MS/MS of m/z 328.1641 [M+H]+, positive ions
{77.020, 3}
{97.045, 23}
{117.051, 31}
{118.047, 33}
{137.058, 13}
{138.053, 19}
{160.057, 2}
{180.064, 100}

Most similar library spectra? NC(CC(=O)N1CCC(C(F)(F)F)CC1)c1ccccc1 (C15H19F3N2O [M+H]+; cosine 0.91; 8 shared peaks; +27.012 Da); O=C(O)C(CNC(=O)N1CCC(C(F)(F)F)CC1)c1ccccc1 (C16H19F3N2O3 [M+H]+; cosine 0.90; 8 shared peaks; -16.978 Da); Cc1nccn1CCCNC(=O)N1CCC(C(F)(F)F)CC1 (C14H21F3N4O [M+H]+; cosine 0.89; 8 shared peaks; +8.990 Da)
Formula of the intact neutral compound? C16H20F3N3O
Fragmentation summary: 180.064 C7H9F3NO+, 138.053 C5H7F3N+, 137.058 C6H8F3+, 118.047 C5H6F2N+, 117.051 C6H7F2+, 97.045 C6H6F+, 77.020 C3H3F2+
Predicted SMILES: NC1c2ccccc2CC1NC(=O)N1CCC(C(F)(F)F)CC1
What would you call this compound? N-[(1R,2R)-1-amino-2,3-dihydro-1H-inden-2-yl]-4-(trifluoromethyl)piperidine-1-carboxamide
Instrument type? Bruker timsTOF Pro 2
CE: 40 eV
CCS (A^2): 178.6
